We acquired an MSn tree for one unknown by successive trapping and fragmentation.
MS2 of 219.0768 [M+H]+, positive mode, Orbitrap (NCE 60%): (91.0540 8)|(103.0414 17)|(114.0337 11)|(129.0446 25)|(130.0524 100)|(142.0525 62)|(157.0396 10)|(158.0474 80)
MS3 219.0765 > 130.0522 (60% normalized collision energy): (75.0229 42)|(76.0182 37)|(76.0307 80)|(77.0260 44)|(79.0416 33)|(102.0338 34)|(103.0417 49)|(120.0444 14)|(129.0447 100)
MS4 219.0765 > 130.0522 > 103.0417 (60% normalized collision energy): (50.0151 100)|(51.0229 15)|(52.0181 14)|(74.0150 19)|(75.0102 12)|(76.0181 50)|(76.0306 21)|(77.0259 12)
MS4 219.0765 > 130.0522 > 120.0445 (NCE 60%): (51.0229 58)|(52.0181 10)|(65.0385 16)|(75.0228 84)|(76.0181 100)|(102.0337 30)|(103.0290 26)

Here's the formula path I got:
C11H11N2O3+ -(C3H5O3)-> C8H6N2+ -(CHN)-> C7H5N+
- Give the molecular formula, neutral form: C11H10N2O3
- SMILES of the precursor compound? COc1ccc(-n2ccc(C(=O)O)n2)cc1
